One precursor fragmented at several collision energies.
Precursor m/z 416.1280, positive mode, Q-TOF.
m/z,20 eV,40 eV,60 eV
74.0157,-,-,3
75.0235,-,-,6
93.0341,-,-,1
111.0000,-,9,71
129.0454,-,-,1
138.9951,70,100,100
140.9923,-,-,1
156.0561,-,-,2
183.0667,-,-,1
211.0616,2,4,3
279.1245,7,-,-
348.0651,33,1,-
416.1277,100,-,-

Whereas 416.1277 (C23H19ClN5O+) is the most intense fragment under gentle conditions, 138.9951 (C7H4ClO+) prevails under harsh ones.
ADDUCT	[M+H]+
FRAGMENTS	348.0651 C18H11ClN5O+; 138.9951 C7H4ClO+; 111.0000 C6H4Cl+
FORMULA	C23H18ClN5O
SMILES	N#Cc1c(NC(=O)c2ccccc2Cl)n(CC2CCC2)c2nc3ccccc3nc12
